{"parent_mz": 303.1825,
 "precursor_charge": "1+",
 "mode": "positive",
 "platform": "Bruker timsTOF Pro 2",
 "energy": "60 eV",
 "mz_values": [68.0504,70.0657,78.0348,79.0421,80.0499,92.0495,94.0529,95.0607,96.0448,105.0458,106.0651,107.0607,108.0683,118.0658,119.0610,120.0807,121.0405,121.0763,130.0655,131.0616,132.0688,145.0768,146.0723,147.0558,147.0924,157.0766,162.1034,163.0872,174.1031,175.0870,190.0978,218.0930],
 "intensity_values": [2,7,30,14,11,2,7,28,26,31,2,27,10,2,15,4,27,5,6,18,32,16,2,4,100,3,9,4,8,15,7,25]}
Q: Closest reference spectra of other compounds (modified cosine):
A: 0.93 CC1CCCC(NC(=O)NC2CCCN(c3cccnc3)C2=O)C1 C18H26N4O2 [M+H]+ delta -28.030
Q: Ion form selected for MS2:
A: [M+H]+
Q: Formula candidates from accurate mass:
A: C16H22N4O2 (+3.1 ppm), C16H30OS2 (+4.7 ppm), C13H23F5N2 (-9.7 ppm); 17 CHNOPSFCl formulas within 10 ppm
Q: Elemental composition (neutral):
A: C16H22N4O2
Q: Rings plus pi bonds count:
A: 8
Q: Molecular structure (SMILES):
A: O=C(NCCC1CC1)NC1CCCN(c2cccnc2)C1=O
Q: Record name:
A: 3-(2-cyclopropylethyl)-1-[2-oxo-1-(pyridin-3-yl)piperidin-3-yl]urea
